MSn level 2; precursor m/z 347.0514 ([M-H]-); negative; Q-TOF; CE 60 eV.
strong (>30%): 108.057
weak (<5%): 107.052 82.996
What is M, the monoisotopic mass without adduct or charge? 348.0586
Neutral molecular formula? C15H17BrN4O
Rings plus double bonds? 9
SMILES: Cc1cc(Br)cc(C(=O)NCCn2cnnc2C2CC2)c1
Compound: 3-bromo-N-[2-(3-cyclopropyl-4H-1,2,4-triazol-4-yl)ethyl]-5-methylbenzamide
